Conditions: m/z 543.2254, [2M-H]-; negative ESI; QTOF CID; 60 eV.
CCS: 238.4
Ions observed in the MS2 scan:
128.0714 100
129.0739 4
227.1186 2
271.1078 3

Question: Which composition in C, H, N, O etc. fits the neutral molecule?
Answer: C15H16N2O3
Question: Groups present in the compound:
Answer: carboxylic acid; amide; benzene ring; indole; piperidine
Question: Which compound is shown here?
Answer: 1-(1H-indole-3-carbonyl)piperidine-3-carboxylic acid
Question: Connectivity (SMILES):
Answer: O=C(O)C1CCCN(C(=O)c2c[nH]c3ccccc23)C1
